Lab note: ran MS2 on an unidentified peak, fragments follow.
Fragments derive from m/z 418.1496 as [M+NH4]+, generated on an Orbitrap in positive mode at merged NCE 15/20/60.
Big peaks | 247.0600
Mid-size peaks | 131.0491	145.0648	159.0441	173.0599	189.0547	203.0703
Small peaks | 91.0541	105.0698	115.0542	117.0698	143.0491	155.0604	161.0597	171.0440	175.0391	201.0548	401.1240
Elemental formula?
C21H20O8
What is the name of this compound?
4-hydroxy-9-(4-hydroxy-3,5-dimethoxy-phenyl)-5a,6,8a,9-tetrahydro-5H-isobenzofuro[6,5-f][1,3]benzodioxol-8-one
Putative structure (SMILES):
COc1cc(C2c3cc4c(c(O)c3CC3COC(=O)C32)OCO4)cc(OC)c1O
Organisms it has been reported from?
Podophyllum peltatum, Sinopodophyllum hexandrum, Linum flavum, Linum capitatum and others
